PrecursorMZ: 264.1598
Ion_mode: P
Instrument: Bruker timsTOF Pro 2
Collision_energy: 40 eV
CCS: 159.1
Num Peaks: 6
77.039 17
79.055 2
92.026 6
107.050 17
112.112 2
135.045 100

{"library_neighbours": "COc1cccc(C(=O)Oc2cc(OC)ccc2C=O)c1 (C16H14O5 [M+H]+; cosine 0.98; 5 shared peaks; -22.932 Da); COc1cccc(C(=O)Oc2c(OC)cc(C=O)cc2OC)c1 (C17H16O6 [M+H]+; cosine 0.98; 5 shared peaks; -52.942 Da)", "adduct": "[M+H]+", "formula": "C15H21NO3", "diagnostic_ions": "135.045 = methylenedioxybenzyl or methoxybenzoyl; 77.039 = phenyl", "smiles": "COc1ccc(C(=O)N2CCCCC2C(C)O)cc1"}
